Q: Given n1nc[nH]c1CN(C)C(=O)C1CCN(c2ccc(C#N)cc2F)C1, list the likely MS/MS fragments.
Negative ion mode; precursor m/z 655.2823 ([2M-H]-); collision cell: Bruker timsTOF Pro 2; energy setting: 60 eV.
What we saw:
Big peaks: 135.036; 191.094; 246.105
Mid-size peaks: 98.062; 110.061; 111.067
Small peaks: 109.053; 208.089; 215.062
